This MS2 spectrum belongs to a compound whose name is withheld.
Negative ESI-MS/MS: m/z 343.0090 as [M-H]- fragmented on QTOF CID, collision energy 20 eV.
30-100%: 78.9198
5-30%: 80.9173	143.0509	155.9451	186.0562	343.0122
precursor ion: C16H12BrN2O2-
formula: C16H13BrN2O2
rdbe: 11
smiles: CC(NC(=O)c1ccncc1Br)c1cc2ccccc2o1
